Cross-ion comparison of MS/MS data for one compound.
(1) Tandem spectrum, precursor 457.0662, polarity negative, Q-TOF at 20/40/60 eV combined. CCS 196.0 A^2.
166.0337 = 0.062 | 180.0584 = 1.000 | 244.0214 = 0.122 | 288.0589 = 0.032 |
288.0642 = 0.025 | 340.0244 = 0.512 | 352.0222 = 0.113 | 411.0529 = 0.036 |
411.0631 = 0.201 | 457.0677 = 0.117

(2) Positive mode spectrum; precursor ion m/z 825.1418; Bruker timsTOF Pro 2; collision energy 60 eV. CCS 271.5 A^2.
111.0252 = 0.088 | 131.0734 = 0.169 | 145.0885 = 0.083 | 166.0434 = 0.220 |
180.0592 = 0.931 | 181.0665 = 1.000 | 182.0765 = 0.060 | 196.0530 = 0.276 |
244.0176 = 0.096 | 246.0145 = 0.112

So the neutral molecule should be 412.0680 from 457.0662 as [M+HCOO]-; 412.0673 from 825.1418 as [2M+H]+.
1. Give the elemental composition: C18H21ClN2O3S2
2. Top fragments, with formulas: from the [2M+H]+ precursor, 145.0885 C10H11N+, 131.0734 C9H9N+, 111.0252 C6H7S+
3. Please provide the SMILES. c1ccc2c(c1Cl)C(C)(C)CN2S(=O)(=O)c1ccc(CCNC(C)=O)s1
